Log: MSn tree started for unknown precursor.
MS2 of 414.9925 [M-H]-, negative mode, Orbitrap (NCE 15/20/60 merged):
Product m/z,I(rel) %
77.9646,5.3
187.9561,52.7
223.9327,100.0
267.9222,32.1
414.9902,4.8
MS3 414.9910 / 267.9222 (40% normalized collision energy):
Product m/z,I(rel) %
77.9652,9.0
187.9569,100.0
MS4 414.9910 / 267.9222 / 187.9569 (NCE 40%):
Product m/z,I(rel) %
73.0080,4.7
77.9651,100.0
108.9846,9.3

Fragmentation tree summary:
C16H13Cl2N2O5S-, minus C9H9NO gives C7H4Cl2NO4S-, minus CHClO2 gives C6H3ClNO2S-
FORMULA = C16H14Cl2N2O5S
SMILES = NS(=O)(=O)c1cc(C(=O)OCCNC(=O)c2ccccc2)c(Cl)cc1Cl
